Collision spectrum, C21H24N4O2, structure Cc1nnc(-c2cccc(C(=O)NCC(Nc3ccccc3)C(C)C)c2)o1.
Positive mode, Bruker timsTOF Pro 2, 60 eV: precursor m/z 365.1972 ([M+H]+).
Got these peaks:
strong (>30%): 187.0512 [C10H7N2O2+] 159.0561 [C9H7N2O+] 118.0296 [C7H4NO+] 90.0344 [C6H4N+]
medium (5-30%): 204.0777 [C10H10N3O2+] 162.0687 [C8H8N3O+] 161.0719 [C9H9N2O+] 148.0404 130.0421 120.0452 [C7H6NO+] 119.0623 [C7H7N2+] 106.0660 [C7H8N+] 103.0550 [C8H7+] 102.0472 [C8H6+] 92.0503 [C6H6N+] 77.0389 [C6H5+]
weak (<5%): 130.0292 [C8H4NO+] 105.0341 [C7H5O+] 103.0186 [C7H3O+]
